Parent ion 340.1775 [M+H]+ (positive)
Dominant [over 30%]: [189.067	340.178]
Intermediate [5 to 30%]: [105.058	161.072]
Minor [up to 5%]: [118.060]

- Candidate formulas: C18H21N5O2 (+2.1 ppm), C10H26ClN9S (-5.4 ppm), C11H26N5O5P (+9.0 ppm); 33 CHNOPSFCl formulas within 10 ppm
- Anyone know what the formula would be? C18H21N5O2
- Connectivity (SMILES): O=C(NC1CCCC1n1ccnc1)c1ccc(N2CCNC2=O)cc1
- Which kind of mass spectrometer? Bruker timsTOF Pro 2
- Energy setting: 20/40/60 eV combined
- Collision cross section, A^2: 175.1
